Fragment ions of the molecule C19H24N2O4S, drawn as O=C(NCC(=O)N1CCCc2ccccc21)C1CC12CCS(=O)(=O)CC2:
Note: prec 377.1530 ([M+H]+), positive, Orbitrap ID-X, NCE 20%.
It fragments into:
major	134.0965
moderate	216.0692, 244.0642
minor	205.0533
